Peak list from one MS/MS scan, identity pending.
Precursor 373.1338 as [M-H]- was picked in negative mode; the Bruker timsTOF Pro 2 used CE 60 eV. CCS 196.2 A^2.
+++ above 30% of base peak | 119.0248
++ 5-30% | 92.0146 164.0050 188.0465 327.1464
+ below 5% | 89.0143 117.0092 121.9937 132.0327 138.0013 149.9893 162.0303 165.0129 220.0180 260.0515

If [M-H]- is correct, the neutral compound is 373.1338 + 1.0073 = 374.1411 Da.
formula_candidates=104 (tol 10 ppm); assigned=C18H22N4O3S; error=-0.5 ppm; rdbe=10
Can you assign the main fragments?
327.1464 C17H19N4O3-, loss of CH2S
188.0465 C9H6N3O2-, loss of C9H15NOS
164.0050 C7H4N2OS-, loss of C11H17N2O2
149.9893 C6H2N2OS-, loss of C12H19N2O2
119.0248 C6H3N2O-, loss of C12H18N2O2S
Substructures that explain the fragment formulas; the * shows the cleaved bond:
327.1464 *c1[nH]c(=O)c(C(=O)NC2CCC(C(=O)N3CCCC3)C2)cc1C#N
164.0050 *c1cc(C#N)c(SC)[nH]c1=O
149.9893 *Sc1[nH]c(=O)c(*)cc1C#N
119.0248 *c1[nH]c(=O)c(*)cc1C#N
We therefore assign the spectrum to CSc1[nH]c(=O)c(C(=O)NC2CCC(C(=O)N3CCCC3)C2)cc1C#N, a compound of formula C18H22N4O3S.
